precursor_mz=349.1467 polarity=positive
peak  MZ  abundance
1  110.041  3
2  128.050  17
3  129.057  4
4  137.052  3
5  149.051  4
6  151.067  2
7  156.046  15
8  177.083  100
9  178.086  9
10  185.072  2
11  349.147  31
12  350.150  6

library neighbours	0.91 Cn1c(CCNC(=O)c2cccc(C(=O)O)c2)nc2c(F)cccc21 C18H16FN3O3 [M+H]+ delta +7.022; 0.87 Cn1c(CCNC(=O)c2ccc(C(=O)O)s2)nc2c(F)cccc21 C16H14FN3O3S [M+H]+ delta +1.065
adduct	[M+H]+
candidate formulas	C10H26FN4O4PS (-0.6 ppm), C20H17FN4O (+2.3 ppm), C14H24F4O3S (+3.4 ppm), C11H20F4N4O4 (-7.6 ppm), C20H22F2OS (+10.0 ppm); 75 CHNOPSFCl formulas within 10 ppm
formula	C20H17FN4O
fragments	177.083 C10H10FN2+; 156.046 C10H6NO+; 149.051 C8H6FN2+; 128.050 C9H6N+
smiles	Cn1c(CCNC(=O)c2ccc3ncccc3c2)nc2c(F)cccc21
instrument	Bruker timsTOF Pro 2
collision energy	stepped 20/40/60 eV
ccs	186.2
